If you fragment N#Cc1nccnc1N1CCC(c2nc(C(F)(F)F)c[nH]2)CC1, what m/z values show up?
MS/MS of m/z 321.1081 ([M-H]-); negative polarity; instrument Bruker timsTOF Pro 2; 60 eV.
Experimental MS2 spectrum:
[119.036, 100]; [92.026, 43]; [189.064, 21]; [174.041, 20]; [161.033, 13]; [88.000, 12]; [149.052, 9]; [169.058, 7]; [154.034, 4]; [141.026, 3]
[173.032, 2]; [118.040, 2]
Collision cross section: 170.9
